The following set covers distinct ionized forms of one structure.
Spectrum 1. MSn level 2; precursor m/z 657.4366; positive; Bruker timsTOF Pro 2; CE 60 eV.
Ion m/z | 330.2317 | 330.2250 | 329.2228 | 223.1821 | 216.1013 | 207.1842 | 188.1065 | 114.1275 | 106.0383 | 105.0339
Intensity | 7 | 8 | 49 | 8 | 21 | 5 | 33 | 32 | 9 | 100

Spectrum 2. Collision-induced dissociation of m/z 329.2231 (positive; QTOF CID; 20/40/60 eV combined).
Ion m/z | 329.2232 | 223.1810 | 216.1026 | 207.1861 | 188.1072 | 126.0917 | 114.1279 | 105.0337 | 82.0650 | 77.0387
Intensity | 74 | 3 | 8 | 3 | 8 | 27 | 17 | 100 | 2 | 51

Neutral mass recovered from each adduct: 328.2147 from 657.4366 as [2M+H]+; 328.2158 from 329.2231 as [M+H]+.
formula	C20H28N2O2
fragments	from the [M+H]+ precursor, 188.1072 C12H14NO+, 126.0917 C7H12NO+, 114.1279 C7H16N+, 105.0337 C7H5O+, 77.0387 C6H5+
smiles	CCC1CC(C)CN1C(=O)C1CCN(C(=O)c2ccccc2)CC1
